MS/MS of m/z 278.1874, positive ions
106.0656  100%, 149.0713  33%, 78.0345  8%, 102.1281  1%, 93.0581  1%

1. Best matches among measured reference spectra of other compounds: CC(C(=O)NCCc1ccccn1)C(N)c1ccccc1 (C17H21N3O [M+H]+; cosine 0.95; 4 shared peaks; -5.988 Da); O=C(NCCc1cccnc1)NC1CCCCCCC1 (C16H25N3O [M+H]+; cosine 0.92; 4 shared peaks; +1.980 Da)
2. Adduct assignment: [M+H]+
3. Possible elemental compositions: C12H24FN3O3 (-0.2 ppm), C15H23N3O2 (+4.0 ppm), C10H24ClN7 (+7.0 ppm), C8H20FN9O (+9.5 ppm); 9 CHNOPSFCl formulas within 10 ppm
4. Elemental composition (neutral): C15H23N3O2
5. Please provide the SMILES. CCCCN(CC)C(=O)C(=O)NCCc1ccccn1
6. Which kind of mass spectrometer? Bruker timsTOF Pro 2
7. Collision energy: 40 eV
